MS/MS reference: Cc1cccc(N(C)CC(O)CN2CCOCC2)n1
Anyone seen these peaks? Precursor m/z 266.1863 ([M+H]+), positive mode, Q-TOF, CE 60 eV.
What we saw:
S (> 30 %): 92.0502 [C6H6N+] 100.0765 [C5H10NO+] 135.0926 [C8H11N2+] | M (5–30 %): 65.0388 [C5H5+] 70.0653 [C4H8N+] 72.0812 [C4H10N+] 94.0655 [C6H8N+] 107.0737 [C7H9N+] 108.0815 [C7H10N+] 121.0764 [C7H9N2+] 133.0762 [C8H9N2+] 145.0767 [C9H9N2+] 147.0923 [C9H11N2+] 149.1075 [C9H13N2+] | W (≤ 5 %): 91.0548 132.0686 [C8H8N2+]
